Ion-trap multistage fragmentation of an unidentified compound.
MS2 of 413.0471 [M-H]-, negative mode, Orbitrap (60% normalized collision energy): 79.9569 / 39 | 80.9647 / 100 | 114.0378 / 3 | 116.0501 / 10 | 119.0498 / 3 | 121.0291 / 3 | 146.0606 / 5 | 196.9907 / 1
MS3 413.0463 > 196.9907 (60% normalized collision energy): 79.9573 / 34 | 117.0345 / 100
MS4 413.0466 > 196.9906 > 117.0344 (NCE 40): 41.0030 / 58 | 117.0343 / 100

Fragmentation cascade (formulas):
C16H17N2O7S2- -(C8H12N2O3S)-> C8H5O4S- -(O3S)-> C8H5O-
1. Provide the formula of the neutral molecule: C16H18N2O7S2
2. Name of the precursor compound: Sulbenicillin
3. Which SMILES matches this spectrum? CC1(C)SC2C(NC(=O)C(c3ccccc3)S(=O)(=O)O)C(=O)N2C1C(=O)O
